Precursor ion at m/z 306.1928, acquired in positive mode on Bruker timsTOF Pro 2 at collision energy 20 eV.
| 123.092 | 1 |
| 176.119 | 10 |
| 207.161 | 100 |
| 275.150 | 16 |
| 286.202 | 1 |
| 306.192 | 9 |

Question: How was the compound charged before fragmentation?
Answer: [M+H]+
Question: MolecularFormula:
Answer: C15H23N5O2
Question: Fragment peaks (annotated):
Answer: 275.150 C14H19N4O2+, 207.161 C11H19N4+, 176.119 C10H14N3+
Question: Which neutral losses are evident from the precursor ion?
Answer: CH5N (methylamine) to 275.150
Question: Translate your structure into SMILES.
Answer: CNC(=O)CC(=O)N(C)C1CCCN(c2ccc(C)nn2)C1
Question: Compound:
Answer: N,N'-dimethyl-N'-[1-(6-methylpyridazin-3-yl)piperidin-3-yl]propanediamide
